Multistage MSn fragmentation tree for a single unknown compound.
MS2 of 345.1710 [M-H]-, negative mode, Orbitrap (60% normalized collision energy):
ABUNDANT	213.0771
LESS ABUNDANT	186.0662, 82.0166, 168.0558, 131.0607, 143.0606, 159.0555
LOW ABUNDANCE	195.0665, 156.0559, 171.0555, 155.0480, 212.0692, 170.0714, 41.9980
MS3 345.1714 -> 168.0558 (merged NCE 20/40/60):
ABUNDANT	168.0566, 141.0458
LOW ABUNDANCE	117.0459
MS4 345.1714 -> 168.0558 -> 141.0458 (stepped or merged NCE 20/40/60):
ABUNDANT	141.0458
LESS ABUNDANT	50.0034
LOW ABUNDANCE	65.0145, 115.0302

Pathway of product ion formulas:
C21H21N4O- -(C11H15NO)-> C10H6N3- -(CHN)-> C9H5N2-
Q: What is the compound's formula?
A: C21H22N4O
Q: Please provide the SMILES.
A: CC(CCc1ccccc1)N1CC(O)=C(c2nc3ccccc3[nH]2)C1=N
